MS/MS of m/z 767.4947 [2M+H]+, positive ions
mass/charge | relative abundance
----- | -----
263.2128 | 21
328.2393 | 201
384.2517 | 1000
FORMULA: C20H29N7O
PRECURSOR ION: C40H59N14O2+
SMILES: CC(C)(C(=O)NCC12CCCC1CN(c1ccc3nnnn3n1)C2)C1CCC1
INSTRUMENT: Bruker timsTOF Pro 2
COLLISION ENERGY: stepped 20/40/60 eV
CCS: 280.7
